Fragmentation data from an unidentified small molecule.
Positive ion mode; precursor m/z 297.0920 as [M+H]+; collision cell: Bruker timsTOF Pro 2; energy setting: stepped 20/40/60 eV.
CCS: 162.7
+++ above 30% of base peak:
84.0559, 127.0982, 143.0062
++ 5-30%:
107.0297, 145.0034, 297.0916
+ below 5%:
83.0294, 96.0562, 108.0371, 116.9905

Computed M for [M+H]+: 297.0920 - 1.0073 = 296.0847
The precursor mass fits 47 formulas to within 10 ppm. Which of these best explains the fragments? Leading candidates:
C8H11F3N6O3 +0.8 ppm, 92%
C13H14ClFN4O +2.4 ppm, 100%
C12H14FN4O2P +3.0 ppm, 100%
C11H10F2N6O2 +4.7 ppm, 99%
No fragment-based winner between C13H14ClFN4O and C12H14FN4O2P; C13H14ClFN4O is assigned (+2.4 ppm, RDBE 8).
Explaining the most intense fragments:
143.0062 C7H5ClF+, loss of C6H10N4O
127.0982 C5H11N4+, loss of C8H4ClFO
108.0371 C7H5F+, loss of C6H10ClN4O
107.0297 C7H4F+, loss of C6H11ClN4O
84.0559 C3H6N3+, loss of C10H9ClFNO
Our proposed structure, CN(Cc1ncnn1C)C(=O)Cc1c(F)cccc1Cl, matches the formula C13H14ClFN4O.
